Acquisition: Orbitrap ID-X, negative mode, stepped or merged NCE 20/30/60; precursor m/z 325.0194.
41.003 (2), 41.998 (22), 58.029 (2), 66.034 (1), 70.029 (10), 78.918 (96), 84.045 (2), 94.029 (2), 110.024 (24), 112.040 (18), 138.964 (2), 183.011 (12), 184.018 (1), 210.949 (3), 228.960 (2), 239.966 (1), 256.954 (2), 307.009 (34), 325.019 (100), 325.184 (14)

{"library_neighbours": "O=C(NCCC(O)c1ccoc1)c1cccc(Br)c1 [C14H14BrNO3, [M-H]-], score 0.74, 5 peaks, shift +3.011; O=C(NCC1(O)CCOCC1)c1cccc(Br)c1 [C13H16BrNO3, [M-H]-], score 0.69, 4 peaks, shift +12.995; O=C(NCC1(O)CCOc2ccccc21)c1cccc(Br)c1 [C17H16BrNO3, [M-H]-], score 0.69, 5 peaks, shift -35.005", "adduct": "[M-H]-", "neutral_mass": "326.0266", "formula": "C13H15BrN2O3", "neutral_losses": "H2O (water) to 307.009", "diagnostic_ions": "78.918 = bromide, 41.998 = cyanate", "smiles": "COc1cc(Br)cc(CNC(=O)C2CC2C(N)=O)c1"}
